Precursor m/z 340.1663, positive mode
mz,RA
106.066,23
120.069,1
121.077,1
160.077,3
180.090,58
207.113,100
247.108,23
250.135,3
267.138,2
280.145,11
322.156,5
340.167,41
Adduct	[M+H]+
Candidate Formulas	C19H21N3O3 (+2.2 ppm), C11H22F5N3O3 (+2.6 ppm), C17H23F2N3S (+2.8 ppm), C14H27FNO5P (-6.1 ppm); 44 CHNOPSFCl formulas within 10 ppm
Formula	C19H21N3O3
Precursor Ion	C19H22N3O3+
Fragments	207.113 C11H15N2O2+, 180.090 C9H12N2O2+, 106.066 C7H8N+
Rdbe	11
Groups	amide; lactam; methoxy; aniline nitrogen; benzene ring
Smiles	COCC(=O)Nc1ccc(NC2CCN(c3ccccc3)C2=O)cc1
Name	2-methoxy-N-{4-[(2-oxo-1-phenylpyrrolidin-3-yl)amino]phenyl}acetamide
Instrument	Bruker timsTOF Pro 2
Collision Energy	20 eV
Ccs	192.4
